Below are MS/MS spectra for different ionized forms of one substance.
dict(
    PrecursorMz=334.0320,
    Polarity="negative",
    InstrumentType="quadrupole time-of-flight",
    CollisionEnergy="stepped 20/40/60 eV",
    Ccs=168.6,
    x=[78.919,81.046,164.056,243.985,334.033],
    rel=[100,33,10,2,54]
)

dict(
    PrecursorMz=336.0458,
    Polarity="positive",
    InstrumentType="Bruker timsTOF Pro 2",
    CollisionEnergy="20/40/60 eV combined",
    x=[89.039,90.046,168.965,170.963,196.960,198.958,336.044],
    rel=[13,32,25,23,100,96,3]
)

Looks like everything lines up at 335.0393 from 334.0320 as [M-H]-; 335.0385 from 336.0458 as [M+H]+ neutral.
Formula	C13H14BrN5O
Fragments	from the [M+H]+ precursor, 196.960 C8H6BrO+; 168.965 C7H6Br+; 90.046 C7H6+; 89.039 C7H5+
Smiles	Cc1ccc(C(=O)NCc2nnnn2C2CC2)c(Br)c1
